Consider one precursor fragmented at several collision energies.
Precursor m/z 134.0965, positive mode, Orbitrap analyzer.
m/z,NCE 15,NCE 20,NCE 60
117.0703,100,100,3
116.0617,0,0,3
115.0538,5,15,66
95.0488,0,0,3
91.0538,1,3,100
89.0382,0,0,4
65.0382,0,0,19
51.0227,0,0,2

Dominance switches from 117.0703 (C9H9+) to 91.0538 (C7H7+) across the collision energy range.
adduct: [M+H]+
formula: C9H11N
class: Organic nitrogen compounds > Organonitrogen compounds > Amines
name: tranylcypromine
smiles: c1ccccc1C1CC1N
